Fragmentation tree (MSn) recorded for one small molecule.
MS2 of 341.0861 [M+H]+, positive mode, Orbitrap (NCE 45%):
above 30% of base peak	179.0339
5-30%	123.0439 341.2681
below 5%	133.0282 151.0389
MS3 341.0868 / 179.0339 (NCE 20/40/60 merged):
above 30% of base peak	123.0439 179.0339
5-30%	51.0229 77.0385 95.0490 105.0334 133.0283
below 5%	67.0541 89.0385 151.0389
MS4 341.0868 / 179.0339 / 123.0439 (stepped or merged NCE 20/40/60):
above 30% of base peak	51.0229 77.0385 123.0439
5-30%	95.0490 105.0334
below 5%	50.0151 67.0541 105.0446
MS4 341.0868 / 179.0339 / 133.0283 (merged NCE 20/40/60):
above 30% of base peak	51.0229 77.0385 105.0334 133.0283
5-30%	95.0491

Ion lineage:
C15H17O9+, minus C6H10O5 gives C9H7O4+, minus C2O2 gives C7H7O2+
C15H17O9+, minus C6H10O5 gives C9H7O4+, minus CH2O2 gives C8H5O2+
Based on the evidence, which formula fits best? C15H16O9
Biosynthetic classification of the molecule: Shikimates and Phenylpropanoids; Coumarins; Simple coumarins
Identified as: Cichoriin
In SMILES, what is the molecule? O=c1ccc2cc(O)c(OC3OC(CO)C(O)C(O)C3O)cc2o1
Usual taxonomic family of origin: Asteraceae
